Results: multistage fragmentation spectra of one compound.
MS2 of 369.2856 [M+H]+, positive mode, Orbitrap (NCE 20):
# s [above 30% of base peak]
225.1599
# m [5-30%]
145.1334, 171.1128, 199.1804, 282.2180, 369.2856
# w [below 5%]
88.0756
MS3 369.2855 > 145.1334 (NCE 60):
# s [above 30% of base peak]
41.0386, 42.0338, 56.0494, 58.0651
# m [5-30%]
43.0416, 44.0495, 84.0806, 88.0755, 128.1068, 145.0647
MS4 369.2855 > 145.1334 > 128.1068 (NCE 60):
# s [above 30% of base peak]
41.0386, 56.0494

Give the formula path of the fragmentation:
C19H37N4O3+ -(C12H20N2O2)-> C7H17N2O+ -(H3N)-> C7H14NO+
{"formula": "C19H36N4O3", "smiles": "CC(CNC(=O)NCC1(N2CCOCC2)CCCCC1)N1CCOCC1"}
